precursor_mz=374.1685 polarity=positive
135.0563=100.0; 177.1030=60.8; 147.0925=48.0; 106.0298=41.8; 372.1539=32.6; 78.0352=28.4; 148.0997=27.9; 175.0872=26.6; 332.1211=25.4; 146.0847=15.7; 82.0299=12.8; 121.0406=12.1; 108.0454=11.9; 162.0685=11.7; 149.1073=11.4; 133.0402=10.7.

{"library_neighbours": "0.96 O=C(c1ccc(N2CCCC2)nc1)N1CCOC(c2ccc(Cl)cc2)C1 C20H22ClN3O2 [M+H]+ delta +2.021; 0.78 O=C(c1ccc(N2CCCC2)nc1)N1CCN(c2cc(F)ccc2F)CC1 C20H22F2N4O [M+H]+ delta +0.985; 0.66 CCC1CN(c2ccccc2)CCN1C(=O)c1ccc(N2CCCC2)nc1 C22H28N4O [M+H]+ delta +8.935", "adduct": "[M+H]+", "formula": "C20H21F2N3O2", "fragments": "332.1211 C17H16F2N3O2+, 149.1073 C9H13N2+, 148.0997 C9H12N2+", "groups": "amide, benzene ring, pyridine, morpholine, pyrrolidine, aryl fluoride", "smiles": "O=C(c1ccc(N2CCCC2)nc1)N1CCOC(c2ccc(F)c(F)c2)C1", "instrument": "Bruker timsTOF Pro 2", "collision_energy": "60 eV", "ccs": "191.6"}
